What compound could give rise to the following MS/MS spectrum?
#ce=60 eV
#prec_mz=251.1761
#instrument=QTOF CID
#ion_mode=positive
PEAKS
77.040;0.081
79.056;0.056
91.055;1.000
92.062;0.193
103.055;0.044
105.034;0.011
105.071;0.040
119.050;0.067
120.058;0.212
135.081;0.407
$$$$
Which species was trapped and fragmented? [M+H]+. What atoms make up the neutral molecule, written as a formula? C14H22N2O2. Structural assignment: COc1ccc(CN(C)C(=O)CCCN)cc1C. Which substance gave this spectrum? 4-amino-N-[(4-methoxy-3-methylphenyl)methyl]-N-methylbutanamide.
